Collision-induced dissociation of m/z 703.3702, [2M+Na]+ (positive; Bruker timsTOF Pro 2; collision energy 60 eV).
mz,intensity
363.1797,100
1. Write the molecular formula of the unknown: C19H24N4O2
2. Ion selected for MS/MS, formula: C38H48N8NaO4+
3. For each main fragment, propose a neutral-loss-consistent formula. 363.1797 C19H24N4NaO2+
